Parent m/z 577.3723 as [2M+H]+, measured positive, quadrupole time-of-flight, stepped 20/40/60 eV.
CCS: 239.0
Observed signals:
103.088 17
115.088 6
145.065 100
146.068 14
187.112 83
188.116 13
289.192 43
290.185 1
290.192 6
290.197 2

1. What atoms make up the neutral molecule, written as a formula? C17H24N2O2
2. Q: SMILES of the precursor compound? CCCCc1oc2ccccc2c1CNCC(=O)N(C)C
3. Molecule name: 2-{[(2-butyl-1-benzofuran-3-yl)methyl]amino}-N,N-dimethylacetamide
